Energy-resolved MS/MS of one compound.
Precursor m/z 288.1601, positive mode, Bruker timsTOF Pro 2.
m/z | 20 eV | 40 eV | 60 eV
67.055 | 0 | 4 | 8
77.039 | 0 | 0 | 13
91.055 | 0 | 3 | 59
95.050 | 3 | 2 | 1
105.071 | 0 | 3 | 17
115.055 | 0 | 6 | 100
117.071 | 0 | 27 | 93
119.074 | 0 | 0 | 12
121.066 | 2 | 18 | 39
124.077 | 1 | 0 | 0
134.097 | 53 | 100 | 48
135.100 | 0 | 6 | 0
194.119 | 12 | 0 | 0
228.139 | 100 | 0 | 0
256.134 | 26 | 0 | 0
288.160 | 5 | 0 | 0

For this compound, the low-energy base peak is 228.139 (C15H18NO+) and the high-energy base peak is 115.055 (C9H7+).
Precursor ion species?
[M+H]+
What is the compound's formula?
C17H21NO3
Compound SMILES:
COC(=O)C(C)(CNC(=O)C1CC=CC1)c1ccccc1
